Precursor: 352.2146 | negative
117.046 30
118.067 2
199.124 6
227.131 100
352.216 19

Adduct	[M-H]-
Formula	C20H27N5O
Fragments	227.131 C13H15N4-; 199.124 C13H15N2-; 117.046 C7H5N2-
Smiles	O=C(Nc1ccc(-c2nnc3n2CCCCC3)cc1)NC1CCCCC1
Instrument	Bruker timsTOF Pro 2
Collision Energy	20/40/60 eV combined
Ccs	205.9
